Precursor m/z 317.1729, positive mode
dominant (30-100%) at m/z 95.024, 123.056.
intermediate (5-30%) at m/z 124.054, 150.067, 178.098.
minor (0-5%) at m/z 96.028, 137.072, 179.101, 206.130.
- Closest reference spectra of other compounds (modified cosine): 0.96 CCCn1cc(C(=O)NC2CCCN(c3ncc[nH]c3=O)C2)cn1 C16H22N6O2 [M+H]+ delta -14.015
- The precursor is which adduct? [M+H]+
- Formula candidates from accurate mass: C15H20N6O2 (+2.7 ppm), C12H24ClF3N4 (+4.6 ppm), C10H26FN4O4P (-6.2 ppm), C11H26ClFN4O3 (-6.7 ppm); 33 CHNOPSFCl formulas within 10 ppm
- Based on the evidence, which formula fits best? C15H20N6O2
- Precursor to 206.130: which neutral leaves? C4H5N3O
- Candidate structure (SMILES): CCn1cc(C(=O)NC2CCCN(c3ncc[nH]c3=O)C2)cn1
- Compound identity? 1-ethyl-N-[1-(3-oxo-3,4-dihydropyrazin-2-yl)piperidin-3-yl]-1H-pyrazole-4-carboxamide
- MS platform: Bruker timsTOF Pro 2
- Which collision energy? 40 eV
- CCS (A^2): 176.4
